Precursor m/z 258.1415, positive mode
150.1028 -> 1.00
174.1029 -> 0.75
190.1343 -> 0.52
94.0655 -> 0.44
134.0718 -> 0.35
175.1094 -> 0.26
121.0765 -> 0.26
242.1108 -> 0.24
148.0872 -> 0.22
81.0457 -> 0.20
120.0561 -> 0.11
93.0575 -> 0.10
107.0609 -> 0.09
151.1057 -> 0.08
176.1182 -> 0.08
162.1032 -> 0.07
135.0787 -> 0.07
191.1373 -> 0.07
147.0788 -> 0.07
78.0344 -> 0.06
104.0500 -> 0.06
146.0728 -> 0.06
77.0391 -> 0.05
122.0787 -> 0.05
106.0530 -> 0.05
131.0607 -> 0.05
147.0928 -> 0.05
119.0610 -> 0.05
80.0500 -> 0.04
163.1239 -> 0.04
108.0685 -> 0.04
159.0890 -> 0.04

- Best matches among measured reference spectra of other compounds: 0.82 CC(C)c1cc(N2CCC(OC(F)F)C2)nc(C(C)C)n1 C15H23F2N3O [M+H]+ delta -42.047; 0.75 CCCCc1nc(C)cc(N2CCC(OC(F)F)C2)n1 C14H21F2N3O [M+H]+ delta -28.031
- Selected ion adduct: [M+H]+
- Candidate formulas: C12H17F2N3O (+1.0 ppm), C12H20FN3S (-7.7 ppm), C6H20ClN7O2 (-9.6 ppm); 9 CHNOPSFCl formulas within 10 ppm
- Elemental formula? C12H17F2N3O
- For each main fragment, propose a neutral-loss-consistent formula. 242.1108 C11H14F2N3O+, 190.1343 C11H16N3+, 174.1029 C10H12N3+, 150.1028 C8H12N3+, 148.0872 C8H10N3+, 134.0718 C7H8N3+, 121.0765 C7H9N2+, 120.0561 C6H6N3+
- Groups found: pyrrolidine; pyrimidine
- Structure, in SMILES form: CC(C)c1nccc(N2CCC(OC(F)F)C2)n1
- MS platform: Bruker timsTOF Pro 2
- Collision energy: 60 eV
- Collision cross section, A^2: 157.9
